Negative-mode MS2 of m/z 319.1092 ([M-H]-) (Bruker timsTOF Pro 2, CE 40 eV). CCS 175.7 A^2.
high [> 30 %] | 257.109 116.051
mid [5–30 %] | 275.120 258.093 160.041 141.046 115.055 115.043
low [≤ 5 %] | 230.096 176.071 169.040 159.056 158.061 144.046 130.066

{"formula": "C19H16N2O3", "smiles": "O=C(O)C1Cc2ccccc2CN1C(=O)c1cccc2cc[nH]c12"}
